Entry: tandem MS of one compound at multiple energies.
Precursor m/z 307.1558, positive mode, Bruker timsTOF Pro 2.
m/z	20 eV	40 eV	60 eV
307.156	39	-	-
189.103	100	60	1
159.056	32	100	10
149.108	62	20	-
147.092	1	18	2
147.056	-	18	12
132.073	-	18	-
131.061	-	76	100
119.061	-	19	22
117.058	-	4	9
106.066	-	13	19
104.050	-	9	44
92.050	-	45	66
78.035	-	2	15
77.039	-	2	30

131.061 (C8H7N2+) becomes the base peak at high energy, while 189.103 (C11H13N2O+) holds that role at low energy.
Question: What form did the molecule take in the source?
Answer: [M+H]+
Question: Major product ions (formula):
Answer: 189.103 C11H13N2O+, 159.056 C9H7N2O+, 149.108 C9H13N2+, 147.092 C9H11N2+, 147.056 C8H7N2O+, 131.061 C8H7N2+, 119.061 C7H7N2+, 104.050 C7H6N+
Question: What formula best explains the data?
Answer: C18H18N4O
Question: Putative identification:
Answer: 2-(1H-1,3-benzodiazol-1-yl)-N-cyclopropyl-N-[(pyridin-2-yl)methyl]acetamide
Question: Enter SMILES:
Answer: C1(N(Cc2ccccn2)C(=O)Cn2cnc3ccccc32)CC1
